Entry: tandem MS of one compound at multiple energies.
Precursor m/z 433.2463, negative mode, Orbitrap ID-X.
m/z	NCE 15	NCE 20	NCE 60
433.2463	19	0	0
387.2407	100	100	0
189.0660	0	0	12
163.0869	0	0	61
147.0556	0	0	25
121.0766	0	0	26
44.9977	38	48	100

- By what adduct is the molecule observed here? [M+HCOO]-
- Major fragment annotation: 387.2407 C21H31N4O3-, 189.0660 C10H9N2O2-, 163.0869 C9H11N2O-, 147.0556 C8H7N2O-, 121.0766 C7H9N2-
- What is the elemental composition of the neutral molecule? C21H32N4O3
- Deduced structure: CC(=O)Nc1cccc(CNC(=O)NCC2(N3CCOCC3)CCCCC2)c1
